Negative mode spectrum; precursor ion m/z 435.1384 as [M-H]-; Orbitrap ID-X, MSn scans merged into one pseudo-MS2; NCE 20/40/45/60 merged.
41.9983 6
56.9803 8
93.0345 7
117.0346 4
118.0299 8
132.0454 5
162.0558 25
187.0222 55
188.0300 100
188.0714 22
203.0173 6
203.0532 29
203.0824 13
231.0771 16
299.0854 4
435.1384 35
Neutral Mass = 436.1457
Candidate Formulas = C24H24N2O4S (0.0 ppm), C17H24N8O2S2 (-1.6 ppm), C22H29O5PS (-3.8 ppm), C30H19F3 (+4.1 ppm); 121 CHNOPSFCl formulas within 5 ppm
Formula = C24H24N2O4S
Fragments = 203.0532 C12H11OS-; 188.0714 C11H10NO2-; 188.0300 C11H8OS-; 187.0222 C11H7OS-; 162.0558 C9H8NO2-
Smiles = COc1ccc(-c2cc(C(=O)N3CCN(C(=O)c4cccc(O)c4)CC3)sc2C)cc1
